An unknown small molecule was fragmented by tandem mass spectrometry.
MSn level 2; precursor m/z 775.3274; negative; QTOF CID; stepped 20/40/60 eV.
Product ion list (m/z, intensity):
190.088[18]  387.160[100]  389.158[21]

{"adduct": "[2M-H]-", "precursor_ion": "C40H49Cl2N8O4-", "fragments": "387.160 C20H24ClN4O2-; 190.088 C11H12NO2-", "formula": "C20H25ClN4O2", "rdbe": "10", "smiles": "Oc1ccc(C(C)(C)C)cc1NC(=O)c1nc(N2CCCCC2)ncc1Cl"}
